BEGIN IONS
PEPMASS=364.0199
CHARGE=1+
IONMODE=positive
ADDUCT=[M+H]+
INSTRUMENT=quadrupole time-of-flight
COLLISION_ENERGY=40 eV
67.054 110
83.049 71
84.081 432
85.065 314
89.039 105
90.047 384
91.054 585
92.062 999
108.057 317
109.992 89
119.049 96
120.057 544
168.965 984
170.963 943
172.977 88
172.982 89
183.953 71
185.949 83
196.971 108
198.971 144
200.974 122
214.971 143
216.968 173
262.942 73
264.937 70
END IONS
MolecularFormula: C13H18BrNO4S. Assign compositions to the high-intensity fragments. 168.965 C7H6Br+, 92.062 C7H8+, 91.054 C7H7+. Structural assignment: COc1cc(C)c(Br)cc1S(=O)(=O)NCC1CCCO1. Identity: 5-bromo-2-methoxy-4-methyl-N-[(oxolan-2-yl)methyl]benzene-1-sulfonamide.
